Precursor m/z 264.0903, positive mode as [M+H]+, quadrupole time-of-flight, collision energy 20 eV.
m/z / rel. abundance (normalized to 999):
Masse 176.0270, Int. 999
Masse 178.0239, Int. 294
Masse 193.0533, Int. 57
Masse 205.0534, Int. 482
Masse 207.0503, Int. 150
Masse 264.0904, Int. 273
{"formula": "C13H14ClN3O", "groups": "amide; secondary amine; benzene ring; pyridine; aryl chloride", "smiles": "NC(=O)CCNCc1ccc(Cl)c2cccnc12"}
